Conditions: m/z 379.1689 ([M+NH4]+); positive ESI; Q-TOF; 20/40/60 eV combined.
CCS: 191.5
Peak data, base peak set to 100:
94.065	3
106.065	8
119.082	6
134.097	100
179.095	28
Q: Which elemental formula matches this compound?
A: C19H23NO4S
Q: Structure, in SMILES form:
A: Cc1cc(C)c(S(=O)(=O)Nc2ccc(C(C)(C)C(=O)O)cc2)c(C)c1
